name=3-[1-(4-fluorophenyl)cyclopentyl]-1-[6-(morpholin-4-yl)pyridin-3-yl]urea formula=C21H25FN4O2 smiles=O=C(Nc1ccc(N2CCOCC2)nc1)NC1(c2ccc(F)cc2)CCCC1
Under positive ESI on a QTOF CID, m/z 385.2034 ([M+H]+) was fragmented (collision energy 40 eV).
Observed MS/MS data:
strong (>30%): 206.093 162.067
medium (5-30%): 180.114
weak (<5%): 223.120 136.087 188.082
Collision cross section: 199.5
